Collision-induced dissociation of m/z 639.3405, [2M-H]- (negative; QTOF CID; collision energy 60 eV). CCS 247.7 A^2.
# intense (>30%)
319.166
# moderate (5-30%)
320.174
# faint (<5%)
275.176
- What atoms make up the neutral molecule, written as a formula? C17H24N2O4
- For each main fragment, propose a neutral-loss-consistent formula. 319.166 C17H23N2O4-, 275.176 C16H23N2O2-
- Which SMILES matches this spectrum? CNC(=O)C1CCC(C(=O)O)N(Cc2cccc(COC)c2)C1
